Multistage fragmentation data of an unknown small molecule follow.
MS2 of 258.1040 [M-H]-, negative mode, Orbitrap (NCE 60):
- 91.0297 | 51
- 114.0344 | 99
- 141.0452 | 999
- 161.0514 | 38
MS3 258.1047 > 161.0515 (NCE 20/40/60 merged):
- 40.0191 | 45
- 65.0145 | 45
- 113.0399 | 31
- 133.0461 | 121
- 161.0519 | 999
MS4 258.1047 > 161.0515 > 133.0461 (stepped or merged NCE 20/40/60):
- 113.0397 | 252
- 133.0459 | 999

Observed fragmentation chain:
C14H13FN3O- -(C5H7NO)-> C9H6FN2- -(N2)-> C9H6F-
formula: C14H14FN3O
smiles: O=C(NCC1CC1)c1cc(-c2ccn[nH]2)ccc1F
